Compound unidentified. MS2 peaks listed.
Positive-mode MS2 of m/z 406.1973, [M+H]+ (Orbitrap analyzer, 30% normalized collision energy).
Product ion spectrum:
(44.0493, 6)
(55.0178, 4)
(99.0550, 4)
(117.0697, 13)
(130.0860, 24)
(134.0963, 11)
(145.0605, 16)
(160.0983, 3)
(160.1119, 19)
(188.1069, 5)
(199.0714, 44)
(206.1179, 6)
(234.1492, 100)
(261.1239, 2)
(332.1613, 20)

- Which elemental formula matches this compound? C20H27N3O6
- Name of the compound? imidapril
- Give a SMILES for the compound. CCOC(=O)C(CCc1ccccc1)NC(C)C(=O)N1C(=O)N(C)CC1C(=O)O
